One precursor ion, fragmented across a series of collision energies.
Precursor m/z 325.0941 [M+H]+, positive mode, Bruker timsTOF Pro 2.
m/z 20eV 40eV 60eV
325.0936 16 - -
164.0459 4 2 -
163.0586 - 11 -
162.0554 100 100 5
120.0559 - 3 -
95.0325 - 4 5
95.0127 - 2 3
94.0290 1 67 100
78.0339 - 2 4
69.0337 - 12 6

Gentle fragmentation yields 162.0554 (C9H8NO2+) as the main ion, while stronger fragmentation makes 94.0290 (C5H4NO+) the main ion.
{"formula": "C16H12N4O4", "smiles": "c1(-c2ccccn2)noc(=O)n1Cc1nc(-c2ccco2)oc1C"}
